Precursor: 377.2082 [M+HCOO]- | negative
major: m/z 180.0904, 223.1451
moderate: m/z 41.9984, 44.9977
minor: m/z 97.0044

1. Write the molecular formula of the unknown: C19H28N2O3
2. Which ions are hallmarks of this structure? 41.9984 = cyanate
3. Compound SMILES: CC(C)C(NC(=O)OCc1ccccc1)C(=O)NC1CCCCC1
4. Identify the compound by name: benzyl 1-[(cyclohexylamino)carbonyl]-2-methylpropylcarbamate
5. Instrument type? Orbitrap ID-X, MSn scans merged into one pseudo-MS2
6. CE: merged NCE 15/20/40/60
